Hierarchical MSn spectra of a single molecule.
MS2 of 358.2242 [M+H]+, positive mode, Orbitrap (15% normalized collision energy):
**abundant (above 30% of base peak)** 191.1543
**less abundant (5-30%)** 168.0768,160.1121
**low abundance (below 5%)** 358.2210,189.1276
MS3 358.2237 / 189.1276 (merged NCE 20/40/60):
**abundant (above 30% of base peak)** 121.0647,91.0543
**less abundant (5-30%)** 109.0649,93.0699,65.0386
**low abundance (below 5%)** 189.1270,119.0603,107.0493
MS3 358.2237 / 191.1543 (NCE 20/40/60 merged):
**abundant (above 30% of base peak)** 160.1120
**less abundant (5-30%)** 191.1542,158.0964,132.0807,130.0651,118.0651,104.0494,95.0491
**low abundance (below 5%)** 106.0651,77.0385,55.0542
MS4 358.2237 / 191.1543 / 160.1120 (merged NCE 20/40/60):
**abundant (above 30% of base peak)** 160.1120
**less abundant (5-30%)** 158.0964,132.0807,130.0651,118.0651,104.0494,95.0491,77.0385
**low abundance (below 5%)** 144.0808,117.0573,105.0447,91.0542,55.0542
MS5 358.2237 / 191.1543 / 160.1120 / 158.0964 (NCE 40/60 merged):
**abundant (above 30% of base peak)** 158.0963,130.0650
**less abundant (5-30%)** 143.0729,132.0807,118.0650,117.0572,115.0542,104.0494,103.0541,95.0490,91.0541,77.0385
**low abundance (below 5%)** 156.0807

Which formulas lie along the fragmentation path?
C19H28N5O2+, minus C7H9N3O2 gives C12H19N2+, minus CH5N gives C11H14N+, minus H2 gives C11H12N+
Question: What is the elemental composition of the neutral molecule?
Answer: C19H27N5O2
Question: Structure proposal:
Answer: C1CCC(N(C)C(=O)Nc2ccn(CCOC)n2)CN1c1ccccc1
